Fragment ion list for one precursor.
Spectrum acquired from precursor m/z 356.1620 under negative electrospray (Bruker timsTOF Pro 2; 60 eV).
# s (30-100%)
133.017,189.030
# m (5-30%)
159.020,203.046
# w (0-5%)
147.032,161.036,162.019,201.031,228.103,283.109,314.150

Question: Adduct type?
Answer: [M-H]-
Question: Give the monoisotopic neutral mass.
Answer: 357.1689
Question: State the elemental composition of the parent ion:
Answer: C19H22N3O4-
Question: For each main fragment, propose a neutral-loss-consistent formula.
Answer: 314.150 C17H20N3O3-; 203.046 C10H7N2O3-; 189.030 C9H5N2O3-; 159.020 C8H3N2O2-; 133.017 C7H3NO2-
Question: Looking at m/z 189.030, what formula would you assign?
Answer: C9H5N2O3-
Question: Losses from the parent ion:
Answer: C2H2O (ketene) to 314.150
Question: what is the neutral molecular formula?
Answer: C19H23N3O4
Question: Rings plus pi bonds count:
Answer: 10
Question: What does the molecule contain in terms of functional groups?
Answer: amide; benzene ring; piperazine
Question: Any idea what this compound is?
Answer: 5-{1-acetyl-1,4-diazaspiro[5.5]undecane-4-carbonyl}-2,3-dihydro-1,3-benzoxazol-2-one
Question: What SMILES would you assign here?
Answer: CC(=O)N1CCN(C(=O)c2ccc3oc(=O)[nH]c3c2)CC12CCCCC2
